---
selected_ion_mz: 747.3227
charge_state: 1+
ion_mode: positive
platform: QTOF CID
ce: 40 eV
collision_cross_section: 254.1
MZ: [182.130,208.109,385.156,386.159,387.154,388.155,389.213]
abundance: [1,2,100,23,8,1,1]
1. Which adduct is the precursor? [2M+Na]+
2. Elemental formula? C19H26N2O3S
3. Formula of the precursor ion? C38H52N4NaO6S2+
4. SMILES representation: CS(=O)(=O)N1CCCC(C(=O)N(C2CC2)C2CCc3ccccc32)C1
